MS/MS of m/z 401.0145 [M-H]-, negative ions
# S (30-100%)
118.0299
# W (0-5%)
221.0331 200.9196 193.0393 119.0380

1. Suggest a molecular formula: C18H15BrN2O4
2. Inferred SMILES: C(C)(Oc1ccc(C#N)cc1)C(=O)Nc1cc2c(cc1Br)OCCO2
3. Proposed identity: N-(7-bromo-2,3-dihydro-1,4-benzodioxin-6-yl)-2-(4-cyanophenoxy)propanamide
4. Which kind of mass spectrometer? Bruker timsTOF Pro 2
5. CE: 40 eV
6. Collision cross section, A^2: 188.3
